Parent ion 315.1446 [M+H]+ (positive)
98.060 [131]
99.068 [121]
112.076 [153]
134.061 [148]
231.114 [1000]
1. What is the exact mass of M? 314.1379
2. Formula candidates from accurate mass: C11H19ClN8O (+0.9 ppm), C16H18N4O3 (-1.8 ppm), C13H27FO3S2 (-4.0 ppm), C11H21F3N4OS (-4.8 ppm), C13H28Cl2N2S (+7.3 ppm); 40 CHNOPSFCl formulas within 10 ppm
3. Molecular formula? C16H18N4O3
4. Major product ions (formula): 231.114 C13H15N2O2+, 134.061 C8H8NO+, 112.076 C6H10NO+, 98.060 C5H8NO+
5. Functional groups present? tertiary amine, benzene ring, morpholine
6. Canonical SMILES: Cc1noc(C2C(C)OCCN2Cc2nc3ccccc3o2)n1
7. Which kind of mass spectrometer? Bruker timsTOF Pro 2
8. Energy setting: 20 eV
9. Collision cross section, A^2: 168.6
